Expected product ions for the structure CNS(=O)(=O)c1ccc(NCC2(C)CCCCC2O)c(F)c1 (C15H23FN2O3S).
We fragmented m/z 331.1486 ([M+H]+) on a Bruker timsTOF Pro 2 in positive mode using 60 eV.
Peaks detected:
above 30% of base peak | 123.0486
5-30% | 217.0452 [C8H10FN2O2S+] 122.0409 [C7H5FN+] 140.0515
below 5% | 76.0318 153.0831 111.0486 151.0776 96.0377 [C6H5F+] 95.0299 [C6H4F+] 126.0364 [C6H8NS+] 110.0412 [C6H5FN+] 75.0238
